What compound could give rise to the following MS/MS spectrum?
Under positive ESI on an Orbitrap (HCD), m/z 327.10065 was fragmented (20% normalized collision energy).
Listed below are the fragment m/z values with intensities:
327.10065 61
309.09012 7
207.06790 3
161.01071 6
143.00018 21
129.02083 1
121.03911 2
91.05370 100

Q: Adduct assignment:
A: [M+H]+
Q: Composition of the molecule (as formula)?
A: C17H15ClN4O
Q: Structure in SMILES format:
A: Cn1cc(Cl)c(C(=O)N(Cc2ccccc2)c2ccccn2)n1
